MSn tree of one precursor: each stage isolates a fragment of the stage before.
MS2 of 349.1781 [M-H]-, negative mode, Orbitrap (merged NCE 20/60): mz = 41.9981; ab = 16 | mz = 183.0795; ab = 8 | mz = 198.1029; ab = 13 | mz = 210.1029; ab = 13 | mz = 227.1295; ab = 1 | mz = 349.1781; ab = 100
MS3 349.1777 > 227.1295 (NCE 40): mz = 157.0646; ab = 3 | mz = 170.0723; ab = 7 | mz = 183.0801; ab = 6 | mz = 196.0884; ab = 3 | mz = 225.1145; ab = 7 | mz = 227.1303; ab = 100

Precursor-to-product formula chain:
C19H21N6O- -(C6H6N2O)-> C13H15N4-
Q: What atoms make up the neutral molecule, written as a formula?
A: C19H22N6O
Q: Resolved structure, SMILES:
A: Cc1cc(C(=O)N2CCC(c3nc(-c4ccccc4)n[nH]3)CC2)nn1C
